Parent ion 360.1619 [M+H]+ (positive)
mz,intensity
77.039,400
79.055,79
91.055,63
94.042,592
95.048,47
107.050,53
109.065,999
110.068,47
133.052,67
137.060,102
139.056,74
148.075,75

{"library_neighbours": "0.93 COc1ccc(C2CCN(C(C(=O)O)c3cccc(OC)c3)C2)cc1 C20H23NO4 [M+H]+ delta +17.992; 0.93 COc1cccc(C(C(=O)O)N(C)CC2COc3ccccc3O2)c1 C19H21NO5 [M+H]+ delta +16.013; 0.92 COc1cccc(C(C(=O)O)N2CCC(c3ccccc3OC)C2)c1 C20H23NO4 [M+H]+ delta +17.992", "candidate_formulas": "C18H19F2N5O (-3.2 ppm), C20H22FNO4 (+3.7 ppm), C12H26FN3O6S (+5.5 ppm), C15H23ClFN5O2 (+6.1 ppm); 65 CHNOPSFCl formulas within 10 ppm", "formula": "C20H22FNO4", "precursor_ion": "C20H23FNO4+", "fragments": "148.075 C9H10NO+, 139.056 C8H8FO+, 133.052 C8H7NO+", "groups": "carboxylic acid, methoxy, tertiary amine, benzene ring, pyrrolidine, aryl fluoride", "name": "2-[3-(3-fluoro-4-methoxyphenyl)pyrrolidin-1-yl]-2-(3-methoxyphenyl)acetic acid", "smiles": "c1c(C2CCN(C(C(=O)O)c3cccc(OC)c3)C2)ccc(OC)c1F", "instrument": "Bruker timsTOF Pro 2", "collision_energy": "60 eV", "ccs": "188.7"}
